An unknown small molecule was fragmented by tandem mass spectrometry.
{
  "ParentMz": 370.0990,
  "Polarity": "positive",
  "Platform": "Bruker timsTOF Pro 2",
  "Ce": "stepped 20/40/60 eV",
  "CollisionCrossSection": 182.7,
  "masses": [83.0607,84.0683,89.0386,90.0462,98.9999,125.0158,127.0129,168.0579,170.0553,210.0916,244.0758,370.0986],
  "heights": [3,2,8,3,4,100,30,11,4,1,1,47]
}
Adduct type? [M+H]+. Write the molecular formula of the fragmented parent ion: C16H21ClN3O3S+. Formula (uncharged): C16H20ClN3O3S. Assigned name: 1-[(3-chlorophenyl)methyl]-4-[(3,5-dimethyl-1,2-oxazol-4-yl)sulfonyl]piperazine. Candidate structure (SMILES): O=S(=O)(c1c(C)noc1C)N1CCN(Cc2cccc(Cl)c2)CC1.
